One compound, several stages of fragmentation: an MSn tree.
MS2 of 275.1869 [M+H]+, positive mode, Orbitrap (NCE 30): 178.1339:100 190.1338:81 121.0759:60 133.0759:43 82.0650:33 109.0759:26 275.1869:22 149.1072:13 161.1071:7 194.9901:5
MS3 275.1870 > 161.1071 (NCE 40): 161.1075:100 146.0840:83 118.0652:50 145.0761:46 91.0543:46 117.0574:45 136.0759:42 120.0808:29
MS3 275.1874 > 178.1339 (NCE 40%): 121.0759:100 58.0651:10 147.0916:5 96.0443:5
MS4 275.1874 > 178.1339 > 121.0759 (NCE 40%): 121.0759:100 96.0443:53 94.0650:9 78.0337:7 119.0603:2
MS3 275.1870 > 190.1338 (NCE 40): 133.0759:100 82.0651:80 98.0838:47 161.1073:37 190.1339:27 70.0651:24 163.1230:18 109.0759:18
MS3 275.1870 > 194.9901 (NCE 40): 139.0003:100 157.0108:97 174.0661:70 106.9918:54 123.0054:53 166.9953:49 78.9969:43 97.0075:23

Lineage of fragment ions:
C15H23N4O+ -(C5H10N2O)-> C10H13N2+
C15H23N4O+ -(C5H7NO)-> C10H16N3+ -(C3H7N)-> C7H9N2+
C15H23N4O+ -(C4H7NO)-> C11H16N3+
1. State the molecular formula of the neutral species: C15H22N4O
2. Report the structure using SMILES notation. CN1CCN(c2ncccc2CNC(=O)C2CC2)CC1
